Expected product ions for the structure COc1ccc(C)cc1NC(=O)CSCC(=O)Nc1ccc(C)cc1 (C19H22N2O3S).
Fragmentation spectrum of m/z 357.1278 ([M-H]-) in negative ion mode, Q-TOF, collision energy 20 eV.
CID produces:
323.1413 (100), 178.0332 (74), 208.0440 (20), 357.1289 (16), 144.0457 (15), 174.0562 (13), 136.0763 (11), 186.0558 (7)
CCS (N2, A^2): 188.9
